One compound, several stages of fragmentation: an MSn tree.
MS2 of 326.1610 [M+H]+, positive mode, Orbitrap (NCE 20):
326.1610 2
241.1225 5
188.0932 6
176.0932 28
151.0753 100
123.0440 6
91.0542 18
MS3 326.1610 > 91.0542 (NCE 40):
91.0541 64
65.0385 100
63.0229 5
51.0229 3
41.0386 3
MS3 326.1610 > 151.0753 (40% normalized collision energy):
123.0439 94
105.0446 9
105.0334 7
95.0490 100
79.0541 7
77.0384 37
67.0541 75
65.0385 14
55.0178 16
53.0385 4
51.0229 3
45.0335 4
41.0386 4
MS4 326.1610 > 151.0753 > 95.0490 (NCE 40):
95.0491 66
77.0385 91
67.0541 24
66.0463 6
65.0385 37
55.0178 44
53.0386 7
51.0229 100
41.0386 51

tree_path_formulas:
C17H20N5O2+ -(C10H13N5O2)-> C7H7+
C17H20N5O2+ -(C8H9N5)-> C9H11O2+ -(C3H4O)-> C6H7O+
FORMULA: C17H19N5O2
SMILES: CCOc1cccc(CNc2nn[nH]n2)c1OCc1ccccc1
NAME: N-[2-(benzyloxy)-3-ethoxybenzyl]-1H-tetrazol-5-amine
